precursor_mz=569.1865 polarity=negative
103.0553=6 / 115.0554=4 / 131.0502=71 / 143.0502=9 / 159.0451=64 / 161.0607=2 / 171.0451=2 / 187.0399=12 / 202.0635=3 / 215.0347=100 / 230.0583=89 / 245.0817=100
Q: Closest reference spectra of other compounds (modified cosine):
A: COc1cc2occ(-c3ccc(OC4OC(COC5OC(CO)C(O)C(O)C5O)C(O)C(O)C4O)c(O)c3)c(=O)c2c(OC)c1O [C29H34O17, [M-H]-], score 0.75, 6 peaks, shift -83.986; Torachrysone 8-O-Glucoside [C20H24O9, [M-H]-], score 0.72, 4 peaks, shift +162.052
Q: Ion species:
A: [M-H]-
Q: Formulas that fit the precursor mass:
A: C23H38Cl2FN4O5P (-0.6 ppm), C26H34O14 (-1.9 ppm), C24H33ClF5N4O2P (-2.1 ppm); 318 CHNOPSFCl formulas within 5 ppm
Q: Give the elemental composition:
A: C26H34O14
Q: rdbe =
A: 10
Q: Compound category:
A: Organic oxygen compounds / Organooxygen compounds
Q: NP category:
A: Polyketides; Naphthalenes; Naphthalenes and derivatives
Q: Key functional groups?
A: ketone, phenol, alcohol, methoxy, glycoside, benzene ring
Q: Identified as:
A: Torachrysone gentiobioside
Q: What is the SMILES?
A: COc1cc(OC2OC(COC3OC(CO)C(O)C(O)C3O)C(O)C(O)C2O)c2c(O)c(C(C)=O)c(C)cc2c1
Q: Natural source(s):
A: Senna tora
Q: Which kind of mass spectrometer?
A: Orbitrap ID-X, MSn scans merged into one pseudo-MS2
Q: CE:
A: stepped or merged NCE 20/30/40/60
